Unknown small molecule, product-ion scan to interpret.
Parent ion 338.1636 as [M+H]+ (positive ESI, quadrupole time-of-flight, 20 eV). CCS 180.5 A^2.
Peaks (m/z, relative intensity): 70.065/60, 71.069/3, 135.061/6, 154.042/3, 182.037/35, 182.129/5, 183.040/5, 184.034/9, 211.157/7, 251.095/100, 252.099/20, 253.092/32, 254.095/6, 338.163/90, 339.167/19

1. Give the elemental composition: C17H24ClN3O2
2. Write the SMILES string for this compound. O=C(NCC(c1cccc(Cl)c1)N1CCOCC1)C1CCCN1
